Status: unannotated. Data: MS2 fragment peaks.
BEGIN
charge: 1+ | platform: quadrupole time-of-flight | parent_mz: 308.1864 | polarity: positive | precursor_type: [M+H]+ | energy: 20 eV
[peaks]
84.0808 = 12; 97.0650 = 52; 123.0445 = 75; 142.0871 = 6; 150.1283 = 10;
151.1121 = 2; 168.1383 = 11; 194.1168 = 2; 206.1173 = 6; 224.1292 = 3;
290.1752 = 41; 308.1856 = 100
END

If [M+H]+ is correct, the neutral compound is 308.1864 - 1.0073 = 307.1791 Da.
Neutral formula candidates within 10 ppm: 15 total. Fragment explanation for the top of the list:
C17H25NO4 +2.5 ppm, 100%
C15H22FN5O -5.6 ppm, 100%
C11H26N5O3P +5.9 ppm, 66%
Result: C17H25NO4 (+2.5 ppm, RDBE 6). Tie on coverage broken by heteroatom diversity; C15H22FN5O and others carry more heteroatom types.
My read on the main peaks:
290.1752 C17H24NO3+, loss of water (H2O)
168.1383 C10H18NO+, loss of C7H8O3
150.1283 C10H16N+, loss of C7H10O4
142.0871 C7H12NO2+, loss of C10H14O2
123.0445 C7H7O2+, loss of C10H19NO2
97.0650 C6H9O+, loss of C11H17NO3
84.0808 C5H10N+, loss of C12H16O4
Proposed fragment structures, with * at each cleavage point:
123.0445 *C(=O)c1ccoc1CC
97.0650 *c1ccoc1CC
Formula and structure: C17H25NO4; CCc1occc1C(=O)N1CC(C)(C)OC2(CCCOC2)C1
